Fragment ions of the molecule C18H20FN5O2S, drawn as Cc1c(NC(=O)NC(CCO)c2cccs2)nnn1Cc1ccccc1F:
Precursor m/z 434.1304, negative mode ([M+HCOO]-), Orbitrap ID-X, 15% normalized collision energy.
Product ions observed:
182.0273[1.00];
388.1247[0.23];
44.9977[0.09];
152.0170[0.06];
44.0137[0.04]
